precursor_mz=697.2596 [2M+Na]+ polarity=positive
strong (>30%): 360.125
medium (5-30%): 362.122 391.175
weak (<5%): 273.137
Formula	C17H23NO4S
Precursor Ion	C34H46N2NaO8S2+
Instrument	Bruker timsTOF Pro 2
Collision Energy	40 eV
Ccs	249.5
